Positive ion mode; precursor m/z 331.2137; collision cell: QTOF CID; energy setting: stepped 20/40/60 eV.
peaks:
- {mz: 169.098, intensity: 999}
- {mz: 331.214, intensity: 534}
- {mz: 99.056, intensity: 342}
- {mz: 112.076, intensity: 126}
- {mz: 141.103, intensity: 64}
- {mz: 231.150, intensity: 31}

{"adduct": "[M+H]+", "candidate_formulas": "C16H31N2O3P (-2.4 ppm), C18H26N4O2 (+2.6 ppm), C12H28F2N4O4 (-4.4 ppm), C11H23FN10O (+7.2 ppm); 20 CHNOPSFCl formulas within 10 ppm", "formula": "C18H26N4O2", "precursor_ion": "C18H27N4O2+", "fragments": "231.150 C14H19N2O+, 169.098 C8H13N2O2+, 141.103 C7H13N2O+, 112.076 C6H10NO+, 99.056 C4H7N2O+", "smiles": "O=C1CN(C(=O)CCCN2CCN(c3ccccc3)CC2)CCN1"}
